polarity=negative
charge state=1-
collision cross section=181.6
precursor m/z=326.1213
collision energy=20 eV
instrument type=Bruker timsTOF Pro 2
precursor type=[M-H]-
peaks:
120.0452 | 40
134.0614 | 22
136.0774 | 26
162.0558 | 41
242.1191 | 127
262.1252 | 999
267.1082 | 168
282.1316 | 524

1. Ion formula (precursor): C16H18F2NO4-
2. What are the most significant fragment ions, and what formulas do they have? 282.1316 C15H18F2NO2-, 267.1082 C14H15F2NO2-, 262.1252 C15H17FNO2-, 242.1191 C15H16NO2-, 162.0558 C9H8NO2-
3. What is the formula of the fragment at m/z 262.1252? C15H17FNO2-
4. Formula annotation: C16H19F2NO4
5. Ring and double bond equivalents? 7
6. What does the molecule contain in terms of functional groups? carboxylic acid, amide, methoxy, benzene ring
7. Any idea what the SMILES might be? COc1ccc(C(NC(=O)C2CCC(F)(F)CC2)C(=O)O)cc1
8. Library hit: 2-[(4,4-difluorocyclohexyl)formamido]-2-(4-methoxyphenyl)acetic acid
